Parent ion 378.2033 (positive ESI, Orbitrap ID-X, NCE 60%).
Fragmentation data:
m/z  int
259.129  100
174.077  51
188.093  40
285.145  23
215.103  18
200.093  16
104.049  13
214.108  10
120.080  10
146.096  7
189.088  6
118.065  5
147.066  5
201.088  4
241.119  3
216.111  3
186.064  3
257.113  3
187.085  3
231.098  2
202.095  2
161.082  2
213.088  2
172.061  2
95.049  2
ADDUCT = [M+H]+
NEUTRAL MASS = 377.1964
PRECURSOR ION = C20H24N7O+
FRAGMENTS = 259.129 C12H15N6O+, 188.093 C9H10N5+, 174.077 C8H8N5+
FORMULA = C20H23N7O
RDBE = 13
GROUPS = aniline nitrogen, benzene ring, piperazine, morpholine, pyrimidine
SMILES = c1ccc(N2CCN(c3nc(N4CCOCC4)c4nccnc4n3)CC2)cc1
